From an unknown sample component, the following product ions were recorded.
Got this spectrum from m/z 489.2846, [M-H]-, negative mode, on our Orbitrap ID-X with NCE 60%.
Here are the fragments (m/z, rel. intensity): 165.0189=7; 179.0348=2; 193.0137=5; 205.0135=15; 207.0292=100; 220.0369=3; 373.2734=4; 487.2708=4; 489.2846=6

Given [M-H]-, one obtains M = 489.2846 + 1.0073 = 490.2919 Da.
With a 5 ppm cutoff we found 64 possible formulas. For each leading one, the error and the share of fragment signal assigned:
C27H37F3N4O -0.1 ppm, 88%
C26H44F2O4S -2.0 ppm, 97%
C28H42O7 -2.4 ppm, 97%
C24H38F4N4O2 -2.5 ppm, 88%
C23H39N8O2P -3.0 ppm, 88%
Parsimony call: C28H42O7 (-2.4 ppm, RDBE 8) beats C26H44F2O4S, which covers the fragments equally but needs more heteroatom kinds.
Fragment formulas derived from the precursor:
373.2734 C24H37O3-, loss of C4H4O4
207.0292 C10H7O5-, loss of C18H34O2
205.0135 C10H5O5-, loss of C18H36O2
193.0137 C9H5O5-, loss of C19H36O2
165.0189 C8H5O4-, loss of C20H36O3
Suggested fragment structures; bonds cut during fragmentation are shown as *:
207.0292 *CC(*)c1c(O)c(C=O)c(O)c(C=O)c1O
205.0135 *CC(*)c1c(O)c(C=O)c(O)c(C=O)c1O
193.0137 *C(*)c1c(O)c(C=O)c(O)c(C=O)c1O
Compound: Macrocarpal J. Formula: C28H42O7. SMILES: CC(C)CC(c1c(O)c(C=O)c(O)c(C=O)c1O)C1CCC(C)(O)C2CC(C(C)(C)O)CCC12C.
Identify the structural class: Prenol lipids / Sesquiterpenoids
Usual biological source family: Myrtaceae
